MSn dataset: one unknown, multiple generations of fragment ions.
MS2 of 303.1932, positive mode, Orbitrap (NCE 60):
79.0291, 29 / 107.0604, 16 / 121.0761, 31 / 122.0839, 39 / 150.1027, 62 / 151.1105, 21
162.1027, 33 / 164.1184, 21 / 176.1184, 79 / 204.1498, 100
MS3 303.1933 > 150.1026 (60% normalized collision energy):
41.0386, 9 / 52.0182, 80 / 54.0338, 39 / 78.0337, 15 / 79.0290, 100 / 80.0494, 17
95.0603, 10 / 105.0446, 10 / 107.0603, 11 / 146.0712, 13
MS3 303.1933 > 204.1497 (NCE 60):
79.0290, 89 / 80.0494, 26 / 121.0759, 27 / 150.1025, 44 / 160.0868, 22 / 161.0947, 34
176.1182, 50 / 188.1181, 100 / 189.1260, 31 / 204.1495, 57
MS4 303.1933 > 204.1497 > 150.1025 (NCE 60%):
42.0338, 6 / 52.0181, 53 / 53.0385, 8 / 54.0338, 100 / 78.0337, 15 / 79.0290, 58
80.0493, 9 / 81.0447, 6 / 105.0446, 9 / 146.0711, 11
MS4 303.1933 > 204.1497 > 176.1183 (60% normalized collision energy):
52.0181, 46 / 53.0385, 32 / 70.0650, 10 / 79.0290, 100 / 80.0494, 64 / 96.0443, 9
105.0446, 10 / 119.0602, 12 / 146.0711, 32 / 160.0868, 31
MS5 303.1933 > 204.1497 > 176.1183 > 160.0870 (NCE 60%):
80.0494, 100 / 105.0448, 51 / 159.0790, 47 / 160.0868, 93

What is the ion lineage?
C15H23N6O+ -(C7H11N3O)-> C8H12N3+
C15H23N6O+ -(C3H5N3O)-> C12H18N3+ -(C4H6)-> C8H12N3+
C15H23N6O+ -(C3H5N3O)-> C12H18N3+ -(C2H4)-> C10H14N3+ -(CH4)-> C9H10N3+
adduct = [M+H]+
formula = C15H22N6O
smiles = CC(C)c1nccc(N2CCCC(n3cc(CO)nn3)C2)n1
